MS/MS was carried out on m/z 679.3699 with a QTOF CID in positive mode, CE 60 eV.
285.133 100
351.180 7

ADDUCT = [2M+Na]+
FORMULA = C18H24N4O2
FRAGMENTS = 351.180 C18H24N4NaO2+, 285.133 C13H18N4NaO2+
RDBE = 9
SMILES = Cn1ccnc(N2CCCC(NC(=O)C3CC4C=CC3C4)C2)c1=O
